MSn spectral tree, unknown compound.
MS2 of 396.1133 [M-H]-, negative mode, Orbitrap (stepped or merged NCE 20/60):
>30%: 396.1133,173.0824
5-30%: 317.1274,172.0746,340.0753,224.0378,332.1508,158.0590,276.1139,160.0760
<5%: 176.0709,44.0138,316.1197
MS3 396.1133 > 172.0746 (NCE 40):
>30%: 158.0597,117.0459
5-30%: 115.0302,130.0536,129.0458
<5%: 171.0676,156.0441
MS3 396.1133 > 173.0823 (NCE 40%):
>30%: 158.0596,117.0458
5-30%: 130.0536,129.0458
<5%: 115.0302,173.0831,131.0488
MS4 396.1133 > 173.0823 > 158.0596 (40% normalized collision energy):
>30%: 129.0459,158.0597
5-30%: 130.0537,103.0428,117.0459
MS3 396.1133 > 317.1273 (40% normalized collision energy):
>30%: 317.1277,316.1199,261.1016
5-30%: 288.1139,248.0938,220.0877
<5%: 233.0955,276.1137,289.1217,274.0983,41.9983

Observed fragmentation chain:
C19H18N5O3S- -(C10H10NO3S)-> C9H8N4-
C19H18N5O3S- -(C10H9NO3S)-> C9H9N4- -(CH3)-> C8H6N4-
- Give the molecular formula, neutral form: C19H19N5O3S
- Can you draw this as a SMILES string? c1(N2CCCC2=O)ccc(S(=O)(=O)Nc2ccc(-c3nncn3C)cc2)cc1
